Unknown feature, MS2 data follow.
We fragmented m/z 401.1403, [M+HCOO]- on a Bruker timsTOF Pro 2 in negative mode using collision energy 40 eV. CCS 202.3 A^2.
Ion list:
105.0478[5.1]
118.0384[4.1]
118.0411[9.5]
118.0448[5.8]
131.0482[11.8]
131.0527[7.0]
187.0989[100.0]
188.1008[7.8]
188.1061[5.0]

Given [M+HCOO]-, one obtains M = 401.1403 - 44.9982 = 356.1421 Da.
Of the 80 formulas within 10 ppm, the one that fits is C17H20N6OS (+0.5 ppm, RDBE 11).
The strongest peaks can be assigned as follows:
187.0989 C10H11N4-, loss of C8H10N2O3S
118.0411 C6H4N3-, loss of C12H17N3O3S
Candidate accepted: Cc1csc(C(C)NC(=O)N2CCN(c3ccc(C#N)cn3)CC2)n1, C17H20N6OS.
Spatial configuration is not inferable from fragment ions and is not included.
